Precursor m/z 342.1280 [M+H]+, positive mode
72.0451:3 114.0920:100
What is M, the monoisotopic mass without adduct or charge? 341.1198. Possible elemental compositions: C13H22F3N3S2 (0.0 ppm), C11H19N9S2 (+0.7 ppm), C18H16F5N (+1.3 ppm), C18H19N3O2S (+2.7 ppm), C12H19ClF3N5O (-6.7 ppm); 67 CHNOPSFCl formulas within 10 ppm. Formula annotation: C18H19N3O2S. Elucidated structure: CN(C)C(=O)CCCSc1nnc(-c2cccc3ccccc23)o1. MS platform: Bruker timsTOF Pro 2. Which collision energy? 20 eV. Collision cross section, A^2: 184.5.
